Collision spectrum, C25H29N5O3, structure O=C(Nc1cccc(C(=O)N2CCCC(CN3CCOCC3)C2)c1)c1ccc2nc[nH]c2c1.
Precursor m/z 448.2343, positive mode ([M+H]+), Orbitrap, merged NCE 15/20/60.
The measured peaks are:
strong (>30%): 145.0396 [C8H5N2O+] 236.0820 [C14H10N3O+] 264.0768 [C15H10N3O2+] 448.2342 [C25H30N5O3+]
medium (5-30%): 100.0756 [C5H10NO+] 218.0715 [C14H8N3+]
weak (<5%): 120.0443 [C7H6NO+] 121.0284 208.0871 [C13H10N3+] 209.0711 [C13H9N2O+]
